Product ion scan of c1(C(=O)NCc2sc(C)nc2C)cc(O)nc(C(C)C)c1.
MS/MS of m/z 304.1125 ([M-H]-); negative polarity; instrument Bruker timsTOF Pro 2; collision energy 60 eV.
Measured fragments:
mz_values: [70.9966,94.0303,107.0389,108.0459,108.0818,119.0239,120.0453,121.0516,133.0415,134.0602,136.0773,161.0719]
intensity_values: [55,100,22,22,24,13,21,11,5,29,54,17]
